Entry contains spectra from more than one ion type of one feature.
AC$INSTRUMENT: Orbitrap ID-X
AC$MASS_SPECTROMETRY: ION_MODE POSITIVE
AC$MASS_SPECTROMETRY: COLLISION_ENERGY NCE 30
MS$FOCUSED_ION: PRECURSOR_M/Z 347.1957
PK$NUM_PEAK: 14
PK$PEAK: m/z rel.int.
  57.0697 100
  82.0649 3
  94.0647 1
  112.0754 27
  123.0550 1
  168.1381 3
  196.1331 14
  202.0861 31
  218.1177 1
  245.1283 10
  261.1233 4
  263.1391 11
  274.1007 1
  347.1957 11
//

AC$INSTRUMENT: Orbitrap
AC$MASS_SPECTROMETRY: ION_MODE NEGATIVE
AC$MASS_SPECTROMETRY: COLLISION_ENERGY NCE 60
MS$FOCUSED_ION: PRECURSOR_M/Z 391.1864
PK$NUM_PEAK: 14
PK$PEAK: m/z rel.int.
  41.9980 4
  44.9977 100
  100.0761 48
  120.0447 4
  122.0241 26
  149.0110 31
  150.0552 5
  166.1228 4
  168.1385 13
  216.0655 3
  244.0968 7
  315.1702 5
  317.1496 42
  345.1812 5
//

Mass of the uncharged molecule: 346.1884 from 347.1957 as [M+H]+, 346.1882 from 391.1864 as [M+HCOO]-.
Q: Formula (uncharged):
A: C19H26N2O4
Q: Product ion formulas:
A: from the [M+H]+ precursor, 263.1391 C14H19N2O3+, 202.0861 C12H12NO2+, 196.1331 C11H18NO2+, 112.0754 C6H10NO+, 57.0697 C4H9+
Q: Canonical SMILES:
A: CC(C)(C)C(=O)N1CCC(C(=O)Nc2ccc3c(c2)OCCO3)CC1
